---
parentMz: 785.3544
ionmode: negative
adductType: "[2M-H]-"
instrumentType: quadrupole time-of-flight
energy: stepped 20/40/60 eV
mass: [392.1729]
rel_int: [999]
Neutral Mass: 393.1801
Formula: C21H23N5O3
Fragments: 392.1729 C21H22N5O3-
